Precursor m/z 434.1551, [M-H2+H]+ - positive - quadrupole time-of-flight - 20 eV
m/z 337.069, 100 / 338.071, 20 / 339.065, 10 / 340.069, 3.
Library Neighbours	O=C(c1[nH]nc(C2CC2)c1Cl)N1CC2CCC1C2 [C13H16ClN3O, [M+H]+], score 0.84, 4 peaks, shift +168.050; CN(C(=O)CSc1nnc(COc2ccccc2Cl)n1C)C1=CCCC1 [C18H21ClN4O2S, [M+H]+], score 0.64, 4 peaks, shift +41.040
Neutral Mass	435.1650
Formula	C21H29N3O3S2
Fragments	337.069 C15H17N2O3S2+
Rdbe	9
Smiles	COCCn1c(SCC(=O)NC2CCCCC2)nc2sc3c(c2c1=O)CCCC3
